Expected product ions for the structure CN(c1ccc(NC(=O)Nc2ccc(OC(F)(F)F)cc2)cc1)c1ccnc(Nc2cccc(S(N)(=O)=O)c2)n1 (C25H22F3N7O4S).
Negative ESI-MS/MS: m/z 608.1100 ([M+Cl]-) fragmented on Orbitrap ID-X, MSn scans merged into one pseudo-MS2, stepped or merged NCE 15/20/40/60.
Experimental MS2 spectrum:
strong (>30%): 210.0339 369.1124 395.0917 572.1317 [C25H21F3N7O4S-]
medium (5-30%): 79.9811 [H2NO2S-] 84.9906 [CF3O-] 132.0567 [C7H6N3-] 196.0184 290.1277 353.0810 608.1086
weak (<5%): 176.0329 [C7H5F3NO-] 263.0596 275.1172 305.1507 354.0890
